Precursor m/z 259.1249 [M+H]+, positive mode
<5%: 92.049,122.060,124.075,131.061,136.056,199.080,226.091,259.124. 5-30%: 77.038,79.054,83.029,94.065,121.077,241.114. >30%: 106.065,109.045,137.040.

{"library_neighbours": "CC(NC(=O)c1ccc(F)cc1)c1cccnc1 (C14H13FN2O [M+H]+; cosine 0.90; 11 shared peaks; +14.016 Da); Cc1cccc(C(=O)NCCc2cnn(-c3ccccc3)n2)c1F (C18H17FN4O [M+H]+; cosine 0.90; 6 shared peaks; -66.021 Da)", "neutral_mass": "258.1168", "candidate_formulas": "C15H15FN2O (+3.0 ppm), C10H15F5N2 (+8.1 ppm), C8H12F2N8 (+9.0 ppm), C10H18N4O2S (+10.0 ppm); 15 CHNOPSFCl formulas within 10 ppm", "formula": "C15H15FN2O", "fragments": "137.040 C8H6FO+, 109.045 C7H6F+, 106.065 C7H8N+", "groups": "amide, benzene ring, pyridine, aryl fluoride", "smiles": "c1(F)cc(C(=O)NCc2ccc(C)nc2)ccc1C", "instrument": "Bruker timsTOF Pro 2", "collision_energy": "40 eV", "ccs": "165.1"}
